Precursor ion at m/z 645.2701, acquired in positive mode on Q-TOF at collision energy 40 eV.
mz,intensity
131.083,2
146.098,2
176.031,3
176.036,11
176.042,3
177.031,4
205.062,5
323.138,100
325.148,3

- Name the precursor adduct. [2M+H]+
- Based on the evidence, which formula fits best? C19H18N2O3
- Proposed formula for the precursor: C38H37N4O6+
- Annotation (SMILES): CC1Cc2ccccc2CN1C(=O)c1cccc2c1oc(=O)n2C
